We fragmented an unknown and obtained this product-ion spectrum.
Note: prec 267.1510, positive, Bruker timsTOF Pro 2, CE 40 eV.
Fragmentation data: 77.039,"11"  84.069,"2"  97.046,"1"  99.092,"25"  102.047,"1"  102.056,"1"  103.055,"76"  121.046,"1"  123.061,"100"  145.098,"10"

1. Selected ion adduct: [M+H]+
2. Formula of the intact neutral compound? C14H19FN2O2
3. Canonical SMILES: CC(c1ccc(F)cc1)N1CCN(CC(=O)O)CC1
